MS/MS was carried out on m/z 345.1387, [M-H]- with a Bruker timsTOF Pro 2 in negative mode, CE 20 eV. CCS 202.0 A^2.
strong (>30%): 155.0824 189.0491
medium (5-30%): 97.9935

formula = C17H22N4O2S
fragments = 189.0491 C10H9N2S-, 155.0824 C7H11N2O2-, 97.9935 C3H2N2S-
smiles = CNC(=O)C(C)(C)CNC(=O)Nc1nc(Cc2ccccc2)cs1
